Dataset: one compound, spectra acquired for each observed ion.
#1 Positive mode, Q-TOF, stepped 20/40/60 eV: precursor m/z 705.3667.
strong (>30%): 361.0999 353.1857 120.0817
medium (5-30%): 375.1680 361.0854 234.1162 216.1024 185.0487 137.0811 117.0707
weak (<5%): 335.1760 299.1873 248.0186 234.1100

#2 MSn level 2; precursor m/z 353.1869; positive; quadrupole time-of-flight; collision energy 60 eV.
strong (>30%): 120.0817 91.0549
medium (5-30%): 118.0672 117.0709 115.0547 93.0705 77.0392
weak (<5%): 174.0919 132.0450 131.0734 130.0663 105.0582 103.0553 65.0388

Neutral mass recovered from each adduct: 352.1797 from 705.3667 as [2M+H]+; 352.1796 from 353.1869 as [M+H]+.
formula: C21H24N2O3
fragments: from the [M+H]+ precursor, 120.0817 C8H10N+, 117.0709 C9H9+, 115.0547 C9H7+, 93.0705 C7H9+, 91.0549 C7H7+
smiles: c1cc(N2CC(C(=O)NCC(CO)c3ccccc3)CC2=O)ccc1C
